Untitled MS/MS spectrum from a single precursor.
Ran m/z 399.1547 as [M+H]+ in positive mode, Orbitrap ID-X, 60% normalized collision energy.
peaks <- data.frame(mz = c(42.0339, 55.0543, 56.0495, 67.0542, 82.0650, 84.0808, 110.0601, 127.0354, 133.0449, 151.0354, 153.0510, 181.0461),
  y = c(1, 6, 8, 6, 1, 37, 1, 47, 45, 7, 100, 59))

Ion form [M+H]+; neutral M computed as 399.1547 - 1.0073 = 398.1474.
Tolerance 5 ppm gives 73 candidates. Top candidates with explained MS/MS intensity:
C19H24F2N2O3S -0.4 ppm, 100%
C13H26N4O8S +0.7 ppm, 86%
C21H22N2O6 -0.9 ppm, 86%
C17H18F4N6O -1.0 ppm, 100%
C13H25F2N6O2PS +2.2 ppm, 100%
Although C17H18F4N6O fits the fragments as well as C19H24F2N2O3S does, the formula is C19H24F2N2O3S (-0.4 ppm, RDBE 8).
Assigned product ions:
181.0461 C10H7F2O+, loss of C9H18N2O2S
153.0510 C9H7F2+, loss of C10H18N2O3S
151.0354 C9H5F2+, loss of C10H20N2O3S
133.0449 C9H6F+, loss of C10H19FN2O3S
127.0354 C7H5F2+, loss of C12H20N2O3S
84.0808 C5H10N+, loss of C14H15F2NO3S; tetrahydropyridinium (piperidine type)
56.0495 C3H6N+, loss of C16H19F2NO3S
The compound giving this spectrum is 4-{1-[2-(2,6-difluorophenyl)cyclopropanecarbonyl]piperidin-4-yl}-1lambda6-thiomorpholine-1,1-dione, C19H24F2N2O3S, SMILES C1CN(C2CCN(C(=O)C3CC3c3c(F)cccc3F)CC2)CCS1(=O)=O.
